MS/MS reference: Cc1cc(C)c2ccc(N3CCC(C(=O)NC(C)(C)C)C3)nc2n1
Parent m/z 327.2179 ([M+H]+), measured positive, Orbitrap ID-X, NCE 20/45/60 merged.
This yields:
57.0698  2 / 174.1028  3 / 175.0868  7 / 186.1028  7 / 209.1077  6 / 211.1107  3 / 226.1341  13 / 236.1185  10 / 253.1448  6 / 254.1288  62 / 271.1553  11 / 327.2179  100
